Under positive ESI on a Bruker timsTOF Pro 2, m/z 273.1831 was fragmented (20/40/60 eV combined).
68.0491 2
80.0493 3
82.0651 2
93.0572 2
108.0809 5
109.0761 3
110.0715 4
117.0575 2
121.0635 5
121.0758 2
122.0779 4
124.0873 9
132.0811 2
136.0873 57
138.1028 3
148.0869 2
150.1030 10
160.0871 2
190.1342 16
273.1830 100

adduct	[M+H]+
neutral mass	272.1749
formula	C14H20N6
precursor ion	C14H21N6+
fragments	190.1342 C11H16N3+; 150.1030 C8H12N3+; 138.1028 C7H12N3+; 136.0873 C7H10N3+; 124.0873 C6H10N3+; 121.0635 C6H7N3+; 110.0715 C5H8N3+; 109.0761 C6H9N2+
smiles	Cc1nc(C)c(C)c(N2CCC(c3nncn3C)C2)n1
